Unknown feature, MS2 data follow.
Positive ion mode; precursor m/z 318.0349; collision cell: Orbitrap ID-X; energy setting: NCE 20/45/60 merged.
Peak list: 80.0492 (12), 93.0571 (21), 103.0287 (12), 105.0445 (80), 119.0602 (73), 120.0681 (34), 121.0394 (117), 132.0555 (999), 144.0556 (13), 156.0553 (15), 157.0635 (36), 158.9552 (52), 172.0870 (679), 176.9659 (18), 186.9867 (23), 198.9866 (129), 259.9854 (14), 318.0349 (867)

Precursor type [M+H]+; M(neutral) = 318.0349 - 1.0073 = 317.0276 Da.
The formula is C13H12BrN5 (+0.1 ppm, RDBE 10).
So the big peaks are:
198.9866 C7H8BrN2+, loss of C6H5N3
172.0870 C10H10N3+, loss of C3H3BrN2
158.9552 C4H4BrN2+, loss of C9H9N3
157.0635 C9H7N3+, loss of C4H6BrN2
132.0555 C7H6N3+, loss of C6H7BrN2
119.0602 C7H7N2+, loss of C6H6BrN3
105.0445 C6H5N2+, loss of C7H8BrN3
Formula C13H12BrN5 - structure C1(Cn2cc(Br)cn2)CN(c2ccc(C#N)cn2)C1.
